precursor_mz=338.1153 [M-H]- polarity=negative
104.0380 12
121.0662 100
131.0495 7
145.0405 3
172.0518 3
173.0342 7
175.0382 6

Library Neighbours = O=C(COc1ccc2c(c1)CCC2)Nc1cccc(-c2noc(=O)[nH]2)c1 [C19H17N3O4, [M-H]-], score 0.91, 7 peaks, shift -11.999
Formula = C18H17N3O4
Name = 2-(2,5-dimethylphenoxy)-N-[3-(5-oxo-4,5-dihydro-1,2,4-oxadiazol-3-yl)phenyl]acetamide
Smiles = c1(OCC(=O)Nc2cccc(-c3noc(=O)[nH]3)c2)cc(C)ccc1C
Instrument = Bruker timsTOF Pro 2
Collision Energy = 60 eV
Ccs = 190.2
